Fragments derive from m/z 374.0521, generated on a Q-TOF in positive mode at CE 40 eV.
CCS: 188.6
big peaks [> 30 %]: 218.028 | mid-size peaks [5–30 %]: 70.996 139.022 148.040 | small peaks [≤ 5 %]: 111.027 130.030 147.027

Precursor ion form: [M+H]+. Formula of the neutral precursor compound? C18H15NO4S2. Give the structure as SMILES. Cc1ccc(S(=O)(=O)Cc2csc(-c3cccc(C(=O)O)c3)n2)cc1.
